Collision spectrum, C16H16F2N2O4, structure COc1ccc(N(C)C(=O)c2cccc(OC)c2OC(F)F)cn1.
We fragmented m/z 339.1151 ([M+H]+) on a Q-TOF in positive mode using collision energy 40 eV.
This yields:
mz = 137.072 | I = 12; mz = 151.040 | I = 10; mz = 153.035 | I = 6; mz = 154.054 | I = 7; mz = 164.071 | I = 6; mz = 169.078 | I = 100; mz = 194.061 | I = 10; mz = 201.037 | I = 30; mz = 214.068 | I = 40; mz = 256.084 | I = 5
Collision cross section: 174.6
